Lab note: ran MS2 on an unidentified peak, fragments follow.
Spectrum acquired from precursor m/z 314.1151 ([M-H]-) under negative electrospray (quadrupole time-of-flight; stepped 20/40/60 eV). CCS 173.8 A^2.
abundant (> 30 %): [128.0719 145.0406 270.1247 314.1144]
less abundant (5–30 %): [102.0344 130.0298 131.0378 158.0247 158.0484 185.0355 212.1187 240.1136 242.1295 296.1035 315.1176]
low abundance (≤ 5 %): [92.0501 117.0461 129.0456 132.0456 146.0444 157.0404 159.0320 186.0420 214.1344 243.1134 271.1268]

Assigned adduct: [M-H]-. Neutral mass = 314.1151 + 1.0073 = 315.1224 Da.
10 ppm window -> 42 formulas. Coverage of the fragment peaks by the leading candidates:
C9H17N9O2S -0.7 ppm, 81%
C16H17N3O4 +1.5 ppm, 95%
C11H18ClN7O2 +4.2 ppm, 80%
C10H18N7O3P +4.8 ppm, 79%
A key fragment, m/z 242.1295, matches C14H16N3O- derived from C16H17N3O4 and has no counterpart in C9H17N9O2S.
The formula C16H17N3O4 best accounts for the observed fragments, at +1.5 ppm and RDBE 10.
Can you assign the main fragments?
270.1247 C15H16N3O2-, loss of carbon dioxide (CO2)
240.1136 C14H14N3O-, loss of C2H2O3
185.0355 C10H5N2O2-, loss of C6H11NO2
145.0406 C8H5N2O-, loss of C8H11NO3
128.0719 C6H10NO2-, loss of C10H6N2O2
Compound: (2R)-1-[2-(4-oxo-1,4-dihydrocinnolin-1-yl)acetyl]piperidine-2-carboxylic acid. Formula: C16H17N3O4. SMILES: O=C(O)C1CCCCN1C(=O)Cn1ncc(=O)c2ccccc21.
